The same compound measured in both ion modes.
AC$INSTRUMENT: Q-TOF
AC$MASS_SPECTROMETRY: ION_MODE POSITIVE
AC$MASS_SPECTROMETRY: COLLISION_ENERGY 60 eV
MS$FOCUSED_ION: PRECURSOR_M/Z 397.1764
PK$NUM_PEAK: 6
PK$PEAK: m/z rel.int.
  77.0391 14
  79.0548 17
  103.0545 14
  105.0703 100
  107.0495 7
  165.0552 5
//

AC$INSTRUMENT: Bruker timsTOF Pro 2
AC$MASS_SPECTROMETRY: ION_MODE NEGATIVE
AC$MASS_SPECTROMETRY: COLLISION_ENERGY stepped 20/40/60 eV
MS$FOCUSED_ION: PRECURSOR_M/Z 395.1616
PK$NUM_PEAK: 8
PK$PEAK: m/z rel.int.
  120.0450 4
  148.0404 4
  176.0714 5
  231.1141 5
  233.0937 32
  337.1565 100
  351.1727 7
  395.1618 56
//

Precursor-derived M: 396.1691 from 397.1764 as [M+H]+; 396.1689 from 395.1616 as [M-H]-.
Chemical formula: C22H24N2O5. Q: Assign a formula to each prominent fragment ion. from the [M+H]+ precursor, 107.0495 C7H7O+; 105.0703 C8H9+; 103.0545 C8H7+; 79.0548 C6H7+; 77.0391 C6H5+. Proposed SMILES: Cc1ccc(CN2C(=O)CCC2C(=O)NCc2cccc(OCC(=O)O)c2)cc1. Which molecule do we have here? 2-{3-[({1-[(4-methylphenyl)methyl]-5-oxopyrrolidin-2-yl}formamido)methyl]phenoxy}acetic acid.
